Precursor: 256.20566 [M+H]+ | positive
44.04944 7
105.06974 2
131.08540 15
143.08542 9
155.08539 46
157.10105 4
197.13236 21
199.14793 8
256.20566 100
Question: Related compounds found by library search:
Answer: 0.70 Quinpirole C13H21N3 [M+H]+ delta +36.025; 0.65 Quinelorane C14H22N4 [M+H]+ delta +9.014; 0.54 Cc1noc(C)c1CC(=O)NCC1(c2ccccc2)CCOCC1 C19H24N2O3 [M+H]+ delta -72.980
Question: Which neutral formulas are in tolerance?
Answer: C8H23F2N7 (+0.3 ppm), C18H25N (-1.2 ppm)
Question: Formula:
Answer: C18H25N
Question: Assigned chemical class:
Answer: Morphinans
Question: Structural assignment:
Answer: Cc1ccc2c(c1)C13CCCCC1C(C2)N(C)CC3
Question: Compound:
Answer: N,3-Dimethylmorphinan
Question: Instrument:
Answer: Orbitrap ID-X
Question: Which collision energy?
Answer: stepped or merged NCE 20/45/60
